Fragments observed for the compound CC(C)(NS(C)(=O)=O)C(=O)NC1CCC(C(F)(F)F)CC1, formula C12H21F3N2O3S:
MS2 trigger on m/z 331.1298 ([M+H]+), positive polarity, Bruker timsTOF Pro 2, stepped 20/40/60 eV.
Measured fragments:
331.130|814 C12H22F3N2O3S+, 236.126|336 C11H17F3NO+
208.131|948 C10H17F3N+, 168.100|446 C7H13F3N+
136.043|1000 C4H10NO2S+, 131.067|132 C7H9F2+
111.061|148 C7H8F+, 86.061|101 C4H8NO+
Collision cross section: 173.2
